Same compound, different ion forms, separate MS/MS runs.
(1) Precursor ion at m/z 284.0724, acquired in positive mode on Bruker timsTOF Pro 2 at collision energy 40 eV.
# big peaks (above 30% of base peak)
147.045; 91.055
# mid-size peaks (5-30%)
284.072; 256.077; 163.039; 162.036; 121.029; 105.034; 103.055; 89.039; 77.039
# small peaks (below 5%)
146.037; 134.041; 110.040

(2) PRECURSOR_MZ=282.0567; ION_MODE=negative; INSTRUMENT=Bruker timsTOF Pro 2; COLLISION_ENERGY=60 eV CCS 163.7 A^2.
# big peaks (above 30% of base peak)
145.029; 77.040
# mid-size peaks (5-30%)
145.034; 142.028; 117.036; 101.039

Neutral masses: 283.0651 from 284.0724 as [M+H]+, 283.0640 from 282.0567 as [M-H]-.
- Based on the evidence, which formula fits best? C16H10FNO3
- MS2 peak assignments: from the [M+H]+ precursor, 256.077 C15H11FNO2+; 110.040 C6H5FN+; 77.039 C6H5+
- Structure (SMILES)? O=C(Nc1ccccc1F)c1cc(=O)c2ccccc2o1
